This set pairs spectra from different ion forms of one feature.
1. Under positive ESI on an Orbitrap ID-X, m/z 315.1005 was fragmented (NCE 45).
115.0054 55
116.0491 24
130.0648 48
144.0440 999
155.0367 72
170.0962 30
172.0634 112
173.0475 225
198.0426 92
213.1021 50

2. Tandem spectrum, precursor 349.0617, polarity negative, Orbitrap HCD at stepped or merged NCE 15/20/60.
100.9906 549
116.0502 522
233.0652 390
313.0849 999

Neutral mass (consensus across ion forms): 314.0932 from 315.1005 as [M+H]+, 314.0923 from 349.0617 as [M+Cl]-
Question: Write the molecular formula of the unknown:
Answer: C16H15ClN4O
Question: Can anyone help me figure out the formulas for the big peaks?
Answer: from the [M+H]+ precursor, 198.0426 C8H9ClN3O+; 172.0634 C7H11ClN3+; 155.0367 C7H8ClN2+; 144.0440 C9H6NO+; 115.0054 C4H4ClN2+
Question: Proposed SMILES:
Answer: O=C(c1cc2ccccc2[nH]1)N1CC(Cn2cc(Cl)cn2)C1
Question: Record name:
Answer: 2-{3-[(4-chloro-1H-pyrazol-1-yl)methyl]azetidine-1-carbonyl}-1H-indole
